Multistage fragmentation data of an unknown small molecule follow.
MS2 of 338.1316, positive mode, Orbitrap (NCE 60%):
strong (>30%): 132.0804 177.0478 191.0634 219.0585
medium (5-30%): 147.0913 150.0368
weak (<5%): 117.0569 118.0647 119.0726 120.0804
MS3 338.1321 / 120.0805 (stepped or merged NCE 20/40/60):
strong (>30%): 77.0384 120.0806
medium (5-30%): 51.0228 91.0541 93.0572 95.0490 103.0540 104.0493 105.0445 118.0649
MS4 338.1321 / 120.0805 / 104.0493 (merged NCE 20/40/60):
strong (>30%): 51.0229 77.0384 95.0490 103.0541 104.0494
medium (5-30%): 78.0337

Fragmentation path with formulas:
C19H20N3OS+, minus C11H10N2OS gives C8H10N+, minus CH4 gives C7H6N+
Q: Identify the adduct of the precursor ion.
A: [M+H]+
Q: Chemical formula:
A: C19H19N3OS
Q: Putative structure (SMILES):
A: c12ccccc1CCN2C(=O)CSc1nc2cc(C)c(C)cc2[nH]1
